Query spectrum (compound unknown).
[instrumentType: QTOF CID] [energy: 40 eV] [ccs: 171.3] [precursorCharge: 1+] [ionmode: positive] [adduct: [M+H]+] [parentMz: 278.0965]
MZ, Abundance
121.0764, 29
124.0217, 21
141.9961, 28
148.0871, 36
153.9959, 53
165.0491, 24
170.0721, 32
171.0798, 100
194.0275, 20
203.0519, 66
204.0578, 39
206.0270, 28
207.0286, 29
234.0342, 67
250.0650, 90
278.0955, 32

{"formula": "C13H15N3O2S", "smiles": "C(=Cc1ncc(C(=O)O)s1)c1c(C)nn(CC)c1C"}
